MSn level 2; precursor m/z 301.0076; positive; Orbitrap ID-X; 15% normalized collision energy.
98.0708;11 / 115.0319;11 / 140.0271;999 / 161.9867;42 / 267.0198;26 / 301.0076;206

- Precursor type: [M+H]+
- Monoisotopic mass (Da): 300.0003
- Formulas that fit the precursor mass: C11H10Cl2N4S (0.0 ppm), C11H9ClF4OS (+1.5 ppm), C10H9F4O2PS (+2.1 ppm), C9H6ClFN6OS (+2.3 ppm), C8H11Cl2FN4OS (-3.8 ppm); 35 CHNOPSFCl formulas within 5 ppm
- What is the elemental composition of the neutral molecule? C11H10Cl2N4S
- Best-matching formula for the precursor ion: C11H11Cl2N4S+
- Major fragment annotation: 161.9867 C6H6Cl2N+, 140.0271 C5H6N3S+
- Best-matching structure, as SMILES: Cc1cc2n(n1)SC(Nc1cc(Cl)ccc1Cl)N2
